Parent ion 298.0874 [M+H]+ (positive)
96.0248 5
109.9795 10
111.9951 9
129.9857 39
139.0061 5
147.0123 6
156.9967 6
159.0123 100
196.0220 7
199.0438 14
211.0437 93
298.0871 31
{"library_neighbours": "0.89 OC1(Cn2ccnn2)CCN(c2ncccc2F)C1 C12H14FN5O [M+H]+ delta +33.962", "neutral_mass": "297.0793", "formula": "C12H13ClFN5O", "fragments": "211.0437 C10H9ClFN2+, 199.0438 C9H9ClFN2+, 159.0123 C6H5ClFN2+, 156.9967 C6H3ClFN2+, 147.0123 C5H5ClFN2+, 129.9857 C5H2ClFN+, 111.9951 C5H3ClN+, 109.9795 C5HClN+", "smiles": "OC1(Cn2ccnn2)CCN(c2ncc(Cl)cc2F)C1", "instrument": "Bruker timsTOF Pro 2", "collision_energy": "20/40/60 eV combined", "ccs": "158.3"}
